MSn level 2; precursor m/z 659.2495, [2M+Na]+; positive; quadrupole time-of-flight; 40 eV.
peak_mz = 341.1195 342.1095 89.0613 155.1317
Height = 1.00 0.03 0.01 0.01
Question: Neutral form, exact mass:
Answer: 318.1292
Question: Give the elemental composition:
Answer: C16H16F2N4O
Question: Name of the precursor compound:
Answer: 5-(1-tert-butyl-5-methyl-1H-pyrazol-3-yl)-3-(3,4-difluorophenyl)-1,2,4-oxadiazole
Question: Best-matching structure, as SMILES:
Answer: CC(C)(C)n1nc(-c2nc(-c3ccc(F)c(F)c3)no2)cc1C
